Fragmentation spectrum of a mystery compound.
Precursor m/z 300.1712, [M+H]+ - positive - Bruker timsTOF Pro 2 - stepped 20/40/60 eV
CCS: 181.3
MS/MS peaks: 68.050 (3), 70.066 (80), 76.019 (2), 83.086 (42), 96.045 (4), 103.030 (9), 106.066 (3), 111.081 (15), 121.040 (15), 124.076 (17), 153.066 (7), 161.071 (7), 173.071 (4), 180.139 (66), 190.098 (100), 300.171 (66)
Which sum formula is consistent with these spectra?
C17H21N3O2
Please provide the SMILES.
CC1(C)CC(C(=O)N2CCC(Oc3ccc(C#N)cn3)C2)C1
